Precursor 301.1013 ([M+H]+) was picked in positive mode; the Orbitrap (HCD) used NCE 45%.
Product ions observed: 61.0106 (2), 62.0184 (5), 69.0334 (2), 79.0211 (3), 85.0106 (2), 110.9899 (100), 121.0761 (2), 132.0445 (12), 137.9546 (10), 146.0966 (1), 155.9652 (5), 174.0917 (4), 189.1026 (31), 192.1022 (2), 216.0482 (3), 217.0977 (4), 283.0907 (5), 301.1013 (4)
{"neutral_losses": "H2O (water) to 283.0907", "formula": "C16H16N2O2S", "smiles": "Cc1cc(NC(=O)c2ccsc2)ccc1N1CCCC1=O"}
